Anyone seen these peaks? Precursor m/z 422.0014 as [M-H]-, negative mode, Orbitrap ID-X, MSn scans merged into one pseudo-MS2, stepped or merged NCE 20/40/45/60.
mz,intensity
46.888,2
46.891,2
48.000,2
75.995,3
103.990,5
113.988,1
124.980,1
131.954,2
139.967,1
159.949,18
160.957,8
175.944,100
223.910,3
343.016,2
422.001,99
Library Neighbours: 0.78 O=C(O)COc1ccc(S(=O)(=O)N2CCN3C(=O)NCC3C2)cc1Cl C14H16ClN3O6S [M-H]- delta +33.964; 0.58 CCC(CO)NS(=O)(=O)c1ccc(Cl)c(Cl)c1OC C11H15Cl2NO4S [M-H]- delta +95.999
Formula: C19H15Cl2NO4S
Fragments: 223.910 C6H2Cl2O3S-, 160.957 C6H3Cl2O-
Class: Benzenoids > Benzene and substituted derivatives > Biphenyls and derivatives
Smiles: COc1ccc(-c2ccccc2)cc1NS(=O)(=O)c1cc(Cl)cc(Cl)c1O
